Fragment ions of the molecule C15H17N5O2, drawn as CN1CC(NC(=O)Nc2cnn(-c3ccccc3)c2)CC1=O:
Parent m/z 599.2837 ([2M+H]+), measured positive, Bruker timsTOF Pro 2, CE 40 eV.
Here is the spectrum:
LARGE (above 30% of base peak): 300.145, 203.093, 98.061
MEDIUM (5-30%): 160.089, 115.088
SMALL (below 5%): 186.066, 106.067
Collision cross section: 238.4
